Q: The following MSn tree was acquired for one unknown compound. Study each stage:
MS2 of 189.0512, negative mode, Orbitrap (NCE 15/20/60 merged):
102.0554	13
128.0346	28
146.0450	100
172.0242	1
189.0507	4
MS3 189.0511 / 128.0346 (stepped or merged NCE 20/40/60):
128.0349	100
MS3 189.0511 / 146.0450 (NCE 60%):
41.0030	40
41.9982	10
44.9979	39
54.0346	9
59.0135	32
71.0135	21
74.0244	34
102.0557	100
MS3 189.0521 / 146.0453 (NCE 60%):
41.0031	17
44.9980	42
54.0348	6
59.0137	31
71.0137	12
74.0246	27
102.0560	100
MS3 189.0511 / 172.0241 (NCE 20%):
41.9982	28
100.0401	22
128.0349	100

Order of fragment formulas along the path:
C6H9N2O5-, minus CH3NO2 gives C5H6NO3-
C6H9N2O5-, minus CHNO gives C5H8NO4-
C6H9N2O5-, minus CHNO gives C5H8NO4-
C6H9N2O5-, minus H3N gives C6H6NO5-
Ionization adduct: [M-H]-. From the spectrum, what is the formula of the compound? C6H10N2O5. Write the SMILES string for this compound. O=C(N)NC(CCC(=O)O)C(=O)O. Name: Carglumic acid.
